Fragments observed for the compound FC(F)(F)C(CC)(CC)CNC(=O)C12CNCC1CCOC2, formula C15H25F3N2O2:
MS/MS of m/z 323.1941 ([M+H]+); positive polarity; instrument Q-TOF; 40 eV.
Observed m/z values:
126.0924: 100 [C7H12NO+], 97.0660: 51 [C6H9O+], 154.0870: 37 [C8H12NO2+], 125.0611: 31 [C7H9O2+], 82.0665: 30 [C5H8N+], 323.1953: 15 [C15H26F3N2O2+], 108.0817: 12, 305.1845: 11 [C15H24F3N2O+], 153.1032: 8, 79.0555: 8, 94.0662: 6, 96.0817: 5 [C6H10N+], 170.1158: 5 [C7H15F3N+], 110.0609: 4, 95.0501: 4, 81.0711: 4 [C6H9+]
Ion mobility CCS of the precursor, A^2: 173.3
